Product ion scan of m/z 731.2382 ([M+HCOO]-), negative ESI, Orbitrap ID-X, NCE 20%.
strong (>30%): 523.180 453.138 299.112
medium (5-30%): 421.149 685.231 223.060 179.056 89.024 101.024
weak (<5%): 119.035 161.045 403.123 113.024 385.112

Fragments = 685.231 C31H41O17-; 523.180 C25H31O12-; 453.138 C21H25O11-; 421.149 C21H25O9-; 299.112 C14H19O7-; 223.060 C11H11O5-; 179.056 C6H11O6-; 89.024 C3H5O3-
Formula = C31H42O17
Smiles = OC1C(CO)OC(OC2OC=C(C(=O)OC)C(CC(=O)OCC3OC(OCCc4ccc(O)cc4)C(O)C(O)C3O)C2=CC)C(O)C1O
Name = Nuezhenide
